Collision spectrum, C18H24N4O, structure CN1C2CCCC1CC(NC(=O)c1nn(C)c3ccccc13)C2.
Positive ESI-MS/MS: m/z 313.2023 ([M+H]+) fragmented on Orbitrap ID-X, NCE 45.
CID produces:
* 138.128	100 = C9H16N+
* 159.055	23 = C9H7N2O+
* 70.065	14 = C4H8N+
* 79.054	10 = C6H7+
* 112.112	8 = C7H14N+
* 81.070	8 = C6H9+
* 313.203	7 = C18H25N4O+
* 96.081	5 = C6H10N+
* 107.086	4 = C8H11+
* 97.089	3 = C6H11N+
